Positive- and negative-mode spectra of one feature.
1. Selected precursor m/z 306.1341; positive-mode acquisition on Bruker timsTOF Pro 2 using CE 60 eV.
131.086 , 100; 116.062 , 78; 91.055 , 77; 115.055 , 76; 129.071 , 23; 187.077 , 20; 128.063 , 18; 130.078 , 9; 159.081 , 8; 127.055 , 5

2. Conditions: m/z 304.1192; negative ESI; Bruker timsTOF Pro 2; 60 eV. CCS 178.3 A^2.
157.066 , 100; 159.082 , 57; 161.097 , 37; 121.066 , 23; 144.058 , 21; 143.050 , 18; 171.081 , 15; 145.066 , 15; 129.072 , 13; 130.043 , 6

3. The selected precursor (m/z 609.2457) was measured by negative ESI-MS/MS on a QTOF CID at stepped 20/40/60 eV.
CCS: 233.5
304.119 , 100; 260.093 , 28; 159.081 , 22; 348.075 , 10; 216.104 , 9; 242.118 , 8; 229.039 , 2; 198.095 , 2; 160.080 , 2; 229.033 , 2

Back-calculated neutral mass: 305.1268 from 306.1341 as [M+H]+, 305.1265 from 304.1192 as [M-H]-, 305.1265 from 609.2457 as [2M-H]-.
formula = C16H19NO5
fragments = from the [M+H]+ precursor, 187.077 C12H11O2+; 131.086 C10H11+; 129.071 C10H9+; 116.062 C9H8+; 115.055 C9H7+
name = (2S,3R)-3-hydroxy-2-[(3,4,7-trimethyl-1-benzofuran-2-yl)formamido]butanoic acid
smiles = Cc1ccc(C)c2c(C)c(C(=O)NC(C(=O)O)C(C)O)oc12
